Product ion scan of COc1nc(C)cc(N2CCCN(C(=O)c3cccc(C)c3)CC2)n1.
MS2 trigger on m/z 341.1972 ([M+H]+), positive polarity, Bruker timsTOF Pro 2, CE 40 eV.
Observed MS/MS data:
{"peakList": {"84.082": 5, "91.055": 22, "119.050": 100, "152.083": 4, "166.098": 5, "178.098": 5, "180.114": 4, "202.123": 5, "341.198": 8}}
